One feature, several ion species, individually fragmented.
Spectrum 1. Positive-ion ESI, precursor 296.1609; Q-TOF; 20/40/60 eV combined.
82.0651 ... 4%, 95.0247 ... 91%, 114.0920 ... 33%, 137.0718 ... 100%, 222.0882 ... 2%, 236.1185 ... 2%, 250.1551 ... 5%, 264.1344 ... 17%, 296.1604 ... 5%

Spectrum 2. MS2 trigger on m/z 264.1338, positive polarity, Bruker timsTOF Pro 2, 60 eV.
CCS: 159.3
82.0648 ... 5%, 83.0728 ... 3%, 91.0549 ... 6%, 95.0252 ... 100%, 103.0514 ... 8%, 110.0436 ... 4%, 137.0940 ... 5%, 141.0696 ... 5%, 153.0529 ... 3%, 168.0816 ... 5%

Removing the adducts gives 295.1536 from 296.1609 as [M+H]+; 295.1527 from 264.1338 as [M+H-CH3OH]+.
Which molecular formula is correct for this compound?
C14H21N3O4
Key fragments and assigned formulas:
from the [M+H]+ precursor, 264.1344 C13H18N3O3+; 250.1551 C13H20N3O2+; 137.0718 C7H9N2O+; 114.0920 C6H12NO+; 95.0247 C4H3N2O+
What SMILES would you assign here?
CCCn1cc(C(=O)N2CCCC2(COC)C(=O)O)cn1
